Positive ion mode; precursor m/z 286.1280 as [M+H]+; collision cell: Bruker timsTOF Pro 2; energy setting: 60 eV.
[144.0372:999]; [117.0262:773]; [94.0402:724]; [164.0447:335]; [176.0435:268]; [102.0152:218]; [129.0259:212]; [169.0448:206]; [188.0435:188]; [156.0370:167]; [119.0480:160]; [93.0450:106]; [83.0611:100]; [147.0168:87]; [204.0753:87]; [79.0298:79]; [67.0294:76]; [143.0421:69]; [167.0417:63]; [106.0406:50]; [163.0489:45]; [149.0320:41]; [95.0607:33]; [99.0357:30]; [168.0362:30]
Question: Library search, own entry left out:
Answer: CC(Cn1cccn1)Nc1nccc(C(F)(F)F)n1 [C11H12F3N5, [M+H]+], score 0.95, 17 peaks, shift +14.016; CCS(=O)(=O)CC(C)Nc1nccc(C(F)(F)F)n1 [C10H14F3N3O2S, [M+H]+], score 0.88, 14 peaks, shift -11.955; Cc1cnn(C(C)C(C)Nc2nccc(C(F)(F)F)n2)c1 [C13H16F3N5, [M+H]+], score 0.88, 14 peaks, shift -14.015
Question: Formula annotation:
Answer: C12H14F3N5
Question: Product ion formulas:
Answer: 188.0435 C7H5F3N3+, 176.0435 C6H5F3N3+, 164.0447 C5H5F3N3+, 156.0370 C6H4F2N3+, 144.0372 C5H4F2N3+, 129.0259 C5H3F2N2+, 119.0480 C6H5N3+, 94.0402 C4H4N3+
Question: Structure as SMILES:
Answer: Cc1cnn(CC(C)Nc2nccc(C(F)(F)F)n2)c1
